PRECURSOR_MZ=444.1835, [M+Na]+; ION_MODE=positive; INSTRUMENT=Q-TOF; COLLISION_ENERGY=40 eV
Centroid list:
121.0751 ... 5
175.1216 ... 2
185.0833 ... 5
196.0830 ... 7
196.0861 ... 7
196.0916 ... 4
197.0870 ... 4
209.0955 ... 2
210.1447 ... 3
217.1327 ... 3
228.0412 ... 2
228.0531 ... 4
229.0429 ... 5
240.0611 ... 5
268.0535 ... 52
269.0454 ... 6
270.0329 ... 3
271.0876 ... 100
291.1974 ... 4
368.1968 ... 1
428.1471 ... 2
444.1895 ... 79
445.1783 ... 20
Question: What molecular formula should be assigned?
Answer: C23H27N5OS
Question: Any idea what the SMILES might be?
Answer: Cc1ccc(-n2cnnc2SCC(=O)N2CCN(C)CC2c2ccccc2)cc1C
